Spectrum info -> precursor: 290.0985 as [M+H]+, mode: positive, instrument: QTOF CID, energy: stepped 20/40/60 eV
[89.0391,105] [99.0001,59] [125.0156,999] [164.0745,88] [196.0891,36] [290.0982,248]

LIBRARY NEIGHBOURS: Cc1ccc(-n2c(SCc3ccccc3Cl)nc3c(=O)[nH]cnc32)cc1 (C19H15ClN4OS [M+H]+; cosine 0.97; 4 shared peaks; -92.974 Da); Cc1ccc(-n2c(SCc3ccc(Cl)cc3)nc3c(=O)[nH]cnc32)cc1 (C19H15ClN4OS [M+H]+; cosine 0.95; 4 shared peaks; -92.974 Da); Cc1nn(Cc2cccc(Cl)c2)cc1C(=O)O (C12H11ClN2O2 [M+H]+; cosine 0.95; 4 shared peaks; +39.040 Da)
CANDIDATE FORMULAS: C13H20ClNO2S (+3.1 ppm), C9H10F3N7O (+4.6 ppm), C9H20ClNO7 (-5.6 ppm); 42 CHNOPSFCl formulas within 10 ppm
FORMULA: C13H20ClNO2S
FRAGMENTS: 164.0745 C6H14NO2S+; 125.0156 C7H6Cl+; 89.0391 C7H5+
DIAGNOSTIC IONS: 125.0156 = chlorobenzyl
NAME: [(2-chlorophenyl)methyl](ethyl)(1-methanesulfonylpropan-2-yl)amine
SMILES: C(c1ccccc1Cl)N(CC)C(C)CS(C)(=O)=O
